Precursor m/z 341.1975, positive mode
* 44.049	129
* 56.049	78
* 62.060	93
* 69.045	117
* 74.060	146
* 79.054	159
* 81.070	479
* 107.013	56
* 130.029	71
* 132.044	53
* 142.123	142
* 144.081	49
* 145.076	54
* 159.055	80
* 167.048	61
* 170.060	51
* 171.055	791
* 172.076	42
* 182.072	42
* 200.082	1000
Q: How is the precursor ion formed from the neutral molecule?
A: [M+H]+
Q: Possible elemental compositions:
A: C19H24N4O2 (+0.9 ppm), C15H29FO7 (+1.4 ppm), C13H30Cl2N6 (-2.0 ppm); 19 CHNOPSFCl formulas within 5 ppm
Q: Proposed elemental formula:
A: C19H24N4O2
Q: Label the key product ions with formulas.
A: 200.082 C11H10N3O+, 171.055 C10H7N2O+, 142.123 C8H16NO+, 81.070 C6H9+, 79.054 C6H7+, 74.060 C3H8NO+, 69.045 C3H5N2+, 44.049 C2H6N+
Q: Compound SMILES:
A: Cn1cc(NC(=O)N2CCOC3(CCCC3)C2)c(-c2ccccc2)n1
Q: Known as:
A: N-(1-methyl-3-phenyl-1H-pyrazol-4-yl)-6-oxa-9-azaspiro[4.5]decane-9-carboxamide
Q: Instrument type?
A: Orbitrap ID-X
Q: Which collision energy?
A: NCE 60
